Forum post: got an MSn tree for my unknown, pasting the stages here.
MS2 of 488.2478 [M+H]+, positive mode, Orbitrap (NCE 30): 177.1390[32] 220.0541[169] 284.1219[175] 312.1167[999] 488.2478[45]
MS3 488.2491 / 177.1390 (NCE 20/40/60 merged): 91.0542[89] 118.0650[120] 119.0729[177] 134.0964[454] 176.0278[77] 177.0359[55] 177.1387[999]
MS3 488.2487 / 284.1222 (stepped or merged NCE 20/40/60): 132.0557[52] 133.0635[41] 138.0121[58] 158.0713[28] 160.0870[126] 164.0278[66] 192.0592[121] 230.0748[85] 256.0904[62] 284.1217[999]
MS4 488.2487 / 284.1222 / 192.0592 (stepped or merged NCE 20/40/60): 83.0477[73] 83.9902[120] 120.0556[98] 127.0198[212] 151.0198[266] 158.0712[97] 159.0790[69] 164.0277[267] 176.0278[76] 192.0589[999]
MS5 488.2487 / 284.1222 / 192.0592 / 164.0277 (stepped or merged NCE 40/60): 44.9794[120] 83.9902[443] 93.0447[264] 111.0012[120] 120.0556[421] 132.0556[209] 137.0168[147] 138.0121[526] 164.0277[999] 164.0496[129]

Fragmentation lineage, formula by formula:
C28H34N5OS+, minus C17H17N3OS gives C11H17N2+
C28H34N5OS+, minus C12H16N2O gives C16H18N3S+, minus C7H8 gives C9H10N3S+, minus C2H4 gives C7H6N3S+
Question: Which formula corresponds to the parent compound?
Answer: C28H33N5OS
Question: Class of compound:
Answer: Diazinanes / Piperazines
Question: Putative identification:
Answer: 2-{3-[4-(3-METHYLPHENYL)PIPERAZINE-1-CARBONYL]PIPERIDIN-1-YL}-3-[(4-METHYLPHENYL)SULFANYL]PYRAZINE
Question: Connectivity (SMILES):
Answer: Cc1ccc(Sc2nccnc2N2CCCC(C(=O)N3CCN(c4cccc(C)c4)CC3)C2)cc1
